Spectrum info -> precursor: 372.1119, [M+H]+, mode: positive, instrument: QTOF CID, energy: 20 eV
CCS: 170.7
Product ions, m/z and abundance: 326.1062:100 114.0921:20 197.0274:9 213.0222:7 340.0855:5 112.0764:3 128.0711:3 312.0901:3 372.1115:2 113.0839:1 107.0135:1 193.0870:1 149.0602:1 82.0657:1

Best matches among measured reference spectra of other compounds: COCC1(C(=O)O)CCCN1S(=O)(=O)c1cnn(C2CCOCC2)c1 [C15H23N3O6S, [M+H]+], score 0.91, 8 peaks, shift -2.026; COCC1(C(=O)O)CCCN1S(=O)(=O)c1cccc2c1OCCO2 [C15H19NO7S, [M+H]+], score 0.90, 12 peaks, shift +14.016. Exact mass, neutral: 371.1039. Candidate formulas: C16H21NO7S (+2.0 ppm), C13H18F4N3O3P (+6.6 ppm), C9H21F4N5O2S2 (-7.2 ppm), C9H19Cl2F4N7 (+8.4 ppm); 114 CHNOPSFCl formulas within 10 ppm. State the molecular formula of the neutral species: C16H21NO7S. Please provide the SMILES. COCC1(C(=O)O)CCCN1S(=O)(=O)c1cccc2c1OCCCO2.
